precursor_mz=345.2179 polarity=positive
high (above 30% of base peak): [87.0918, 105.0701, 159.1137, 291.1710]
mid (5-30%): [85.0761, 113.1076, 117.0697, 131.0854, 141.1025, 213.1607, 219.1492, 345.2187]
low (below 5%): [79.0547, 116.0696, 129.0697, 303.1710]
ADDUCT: [M+H]+
FORMULA: C20H28N2O3
GROUPS: amide, benzene ring, piperazine
SMILES: Cc1ccccc1CC(=O)N1CCN(C(=O)C(C)OCC2CC2)CC1
INSTRUMENT: Bruker timsTOF Pro 2
COLLISION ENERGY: 20/40/60 eV combined
CCS: 186.7
